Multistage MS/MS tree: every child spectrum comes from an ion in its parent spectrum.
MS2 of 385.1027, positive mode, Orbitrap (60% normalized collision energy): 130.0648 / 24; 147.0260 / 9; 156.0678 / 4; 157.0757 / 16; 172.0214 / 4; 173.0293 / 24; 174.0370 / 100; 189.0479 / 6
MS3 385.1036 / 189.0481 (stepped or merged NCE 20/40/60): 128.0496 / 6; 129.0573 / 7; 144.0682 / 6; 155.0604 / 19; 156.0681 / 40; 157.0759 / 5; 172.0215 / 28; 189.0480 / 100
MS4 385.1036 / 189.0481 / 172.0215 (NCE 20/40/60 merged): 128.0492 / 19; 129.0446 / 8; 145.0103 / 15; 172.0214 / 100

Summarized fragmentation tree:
C20H21N2O2S2+, minus C10H12O2S gives C10H9N2S+, minus H3N gives C10H6NS+
Question: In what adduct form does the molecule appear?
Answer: [M+H]+
Question: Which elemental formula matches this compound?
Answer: C20H20N2O2S2
Question: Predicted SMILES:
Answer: O=S(=O)(NCc1cccnc1-c1cccs1)c1ccc2c(c1)CCCC2
